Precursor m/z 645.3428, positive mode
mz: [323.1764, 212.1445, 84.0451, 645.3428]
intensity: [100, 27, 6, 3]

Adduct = [2M+H]+
Formula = C20H22N2O2
Smiles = O=C1CCC(C(=O)N2CCC(c3cccc4ccccc34)CC2)N1
Name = 5-[4-(naphthalen-1-yl)piperidine-1-carbonyl]pyrrolidin-2-one
Instrument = Bruker timsTOF Pro 2
Collision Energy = stepped 20/40/60 eV
Ccs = 250.6
